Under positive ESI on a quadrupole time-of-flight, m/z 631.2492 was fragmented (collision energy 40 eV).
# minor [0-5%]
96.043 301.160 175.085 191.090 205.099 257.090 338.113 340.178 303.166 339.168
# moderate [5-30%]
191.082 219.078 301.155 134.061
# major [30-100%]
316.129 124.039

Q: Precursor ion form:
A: [2M+H]+
Q: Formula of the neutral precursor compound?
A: C16H17N3O4
Q: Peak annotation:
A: 316.129 C16H18N3O4+, 219.078 C11H11N2O3+, 191.082 C10H11N2O2+, 134.061 C8H8NO+, 124.039 C6H6NO2+
Q: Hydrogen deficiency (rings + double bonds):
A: 10
Q: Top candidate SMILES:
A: N(C)C(=O)C1CN(C(=O)c2oc(C)nc2C)c2ccccc2O1
Q: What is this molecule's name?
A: 4-(2,4-dimethyl-1,3-oxazole-5-carbonyl)-N-methyl-3,4-dihydro-2H-1,4-benzoxazine-2-carboxamide
